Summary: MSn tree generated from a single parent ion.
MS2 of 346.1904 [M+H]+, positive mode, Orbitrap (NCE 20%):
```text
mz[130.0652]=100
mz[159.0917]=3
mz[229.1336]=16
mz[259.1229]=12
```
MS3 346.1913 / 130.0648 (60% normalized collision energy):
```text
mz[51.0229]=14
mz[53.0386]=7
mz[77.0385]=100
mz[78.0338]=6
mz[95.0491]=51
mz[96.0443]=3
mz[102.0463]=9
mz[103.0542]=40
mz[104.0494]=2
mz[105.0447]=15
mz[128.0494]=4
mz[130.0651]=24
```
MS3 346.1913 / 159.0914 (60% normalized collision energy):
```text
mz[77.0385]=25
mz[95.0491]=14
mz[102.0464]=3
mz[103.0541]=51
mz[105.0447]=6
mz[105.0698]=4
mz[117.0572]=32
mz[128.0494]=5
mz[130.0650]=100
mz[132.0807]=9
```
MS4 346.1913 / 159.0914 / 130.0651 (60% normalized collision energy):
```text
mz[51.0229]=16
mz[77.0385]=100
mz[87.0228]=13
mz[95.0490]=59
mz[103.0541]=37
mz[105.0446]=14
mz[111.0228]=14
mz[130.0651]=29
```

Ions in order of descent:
C22H24N3O+, minus C13H16N2O gives C9H8N+
C22H24N3O+, minus C12H13NO gives C10H11N2+, minus CH3N gives C9H8N+
FORMULA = C22H23N3O
SMILES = CCCC(=O)N(Cc1cccc2[nH]ccc12)Cc1cccc2[nH]ccc12
